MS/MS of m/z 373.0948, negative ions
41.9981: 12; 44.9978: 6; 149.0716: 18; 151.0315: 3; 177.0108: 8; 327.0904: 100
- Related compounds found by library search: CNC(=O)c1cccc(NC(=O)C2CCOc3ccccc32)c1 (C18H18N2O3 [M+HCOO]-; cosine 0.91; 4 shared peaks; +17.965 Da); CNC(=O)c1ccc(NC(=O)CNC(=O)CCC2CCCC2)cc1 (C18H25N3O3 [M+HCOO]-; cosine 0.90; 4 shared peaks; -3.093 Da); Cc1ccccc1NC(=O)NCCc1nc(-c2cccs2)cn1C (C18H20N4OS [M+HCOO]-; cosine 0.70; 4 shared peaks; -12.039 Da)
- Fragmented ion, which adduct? [M+HCOO]-
- Which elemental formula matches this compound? C18H17ClN2O2
- What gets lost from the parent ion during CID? CH2O2 (formic acid from the adduct) to 327.0904
- Functional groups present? amide; benzene ring; aryl chloride
- Structural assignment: Cc1ccc(NC(=O)C2CC2c2ccc(Cl)cc2)cc1C(N)=O
- Instrument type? Orbitrap ID-X
- Collision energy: NCE 15/20/60 merged
